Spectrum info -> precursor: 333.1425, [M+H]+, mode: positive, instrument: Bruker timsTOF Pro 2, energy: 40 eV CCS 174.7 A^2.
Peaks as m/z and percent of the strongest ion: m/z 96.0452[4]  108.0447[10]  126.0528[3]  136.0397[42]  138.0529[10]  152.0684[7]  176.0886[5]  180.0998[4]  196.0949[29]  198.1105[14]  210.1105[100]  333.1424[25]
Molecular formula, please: C15H19F3N2O3. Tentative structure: CC1(C)CN(C(=O)COc2cccnc2)CC(C)(C(F)(F)F)O1.
